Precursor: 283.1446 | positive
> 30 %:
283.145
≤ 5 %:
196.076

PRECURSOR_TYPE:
[M+H]+
Which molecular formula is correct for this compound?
C17H18N2O2
functional_groups:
amide; benzene ring; pyridine
Structure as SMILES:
N(C(=O)c1cncc(-c2cccc(C)c2)c1)C1CCOC1
MS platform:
Orbitrap ID-X
Energy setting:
NCE 20
